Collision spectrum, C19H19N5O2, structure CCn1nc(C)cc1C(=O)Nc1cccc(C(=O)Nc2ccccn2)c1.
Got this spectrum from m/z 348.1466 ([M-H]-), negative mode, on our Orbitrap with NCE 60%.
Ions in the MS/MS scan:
large [30-100%]: [81.046]
medium [5-30%]: [41.998, 68.050, 92.050, 119.025, 238.062]
small [0-5%]: [118.030, 93.046, 75.024, 195.056, 40.019]
